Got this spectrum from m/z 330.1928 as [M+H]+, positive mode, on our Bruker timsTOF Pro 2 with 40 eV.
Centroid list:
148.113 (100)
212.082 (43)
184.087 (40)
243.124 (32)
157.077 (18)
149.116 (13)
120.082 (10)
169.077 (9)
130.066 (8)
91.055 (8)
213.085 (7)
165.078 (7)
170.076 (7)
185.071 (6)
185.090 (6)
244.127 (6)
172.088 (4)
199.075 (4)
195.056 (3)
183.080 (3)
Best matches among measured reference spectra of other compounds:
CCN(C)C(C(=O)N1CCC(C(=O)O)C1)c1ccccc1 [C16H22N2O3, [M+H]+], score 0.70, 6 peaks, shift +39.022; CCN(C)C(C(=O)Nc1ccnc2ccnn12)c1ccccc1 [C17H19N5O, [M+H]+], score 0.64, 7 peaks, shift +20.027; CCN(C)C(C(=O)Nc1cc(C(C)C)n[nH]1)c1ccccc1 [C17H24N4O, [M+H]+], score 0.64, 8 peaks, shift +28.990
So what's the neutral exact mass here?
329.1852
Elemental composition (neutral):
C17H23N5O2
Major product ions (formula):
243.124 C13H15N4O+; 212.082 C12H10N3O+; 184.087 C11H10N3+; 157.077 C10H9N2+; 148.113 C10H14N+; 130.066 C9H8N+; 120.082 C8H10N+; 91.055 C7H7+
Molecular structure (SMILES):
CCN(C)C(C(=O)Nc1cnn(CC(=O)NC)c1)c1ccccc1
